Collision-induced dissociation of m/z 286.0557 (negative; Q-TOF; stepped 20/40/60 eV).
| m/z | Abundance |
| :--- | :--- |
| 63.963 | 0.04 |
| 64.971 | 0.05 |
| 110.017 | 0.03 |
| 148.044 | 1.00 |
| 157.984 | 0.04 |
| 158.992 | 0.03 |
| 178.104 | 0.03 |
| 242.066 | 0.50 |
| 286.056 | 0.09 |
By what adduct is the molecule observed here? [M-H]-. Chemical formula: C12H14FNO4S. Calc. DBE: 6. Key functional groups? carboxylic acid; sulfonamide; benzene ring; aryl fluoride. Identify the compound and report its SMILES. C(C=C)N(CC)S(=O)(=O)c1cc(F)cc(C(=O)O)c1. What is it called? 3-[ethyl(prop-2-en-1-yl)sulfamoyl]-5-fluorobenzoic acid.
